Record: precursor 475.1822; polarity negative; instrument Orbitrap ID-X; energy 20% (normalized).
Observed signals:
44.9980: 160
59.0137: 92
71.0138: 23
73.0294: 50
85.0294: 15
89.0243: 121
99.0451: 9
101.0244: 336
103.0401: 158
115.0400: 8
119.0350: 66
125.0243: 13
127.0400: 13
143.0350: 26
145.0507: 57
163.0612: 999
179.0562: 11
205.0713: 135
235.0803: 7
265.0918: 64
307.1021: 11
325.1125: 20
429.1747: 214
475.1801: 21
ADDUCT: [M+HCOO]-
NEUTRAL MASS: 430.1839
PRECURSOR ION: C21H31O12-
FRAGMENTS: 429.1747 C20H29O10-, 163.0612 C6H11O5-, 103.0401 C4H7O3-, 101.0244 C4H5O3-, 44.9980 CHO2-
NEUTRAL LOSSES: CH2O2 (formic acid from the adduct) to 429.1747
DIAGNOSTIC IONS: 59.0137 = acetate or sugar cross-ring ion
FORMULA: C20H30O10
RDBE: 6
CLASS: Carbohydrates and carbohydrate conjugates
NP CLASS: Shikimates and Phenylpropanoids; Phenylethanoids (C6-C2); Phenylethanoids
GROUPS: alcohol; glycoside; benzene ring
NAME: 2-Phenylethyl D-rutinoside
SMILES: CC1OC(OCC2OC(OCCc3ccccc3)C(O)C(O)C2O)C(O)C(O)C1O
